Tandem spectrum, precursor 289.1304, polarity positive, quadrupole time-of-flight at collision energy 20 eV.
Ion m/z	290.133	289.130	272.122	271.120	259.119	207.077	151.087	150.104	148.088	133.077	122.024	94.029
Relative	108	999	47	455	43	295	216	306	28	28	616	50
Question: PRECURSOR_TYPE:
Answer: [M+H]+
Question: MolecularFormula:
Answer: C14H16N4O3
Question: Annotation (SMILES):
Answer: n1(C)nccc1C1OCCC1NC(=O)c1cncc(O)c1
Question: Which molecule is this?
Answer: 5-hydroxy-N-[(2S,3S)-2-(1-methyl-1H-pyrazol-5-yl)oxolan-3-yl]pyridine-3-carboxamide
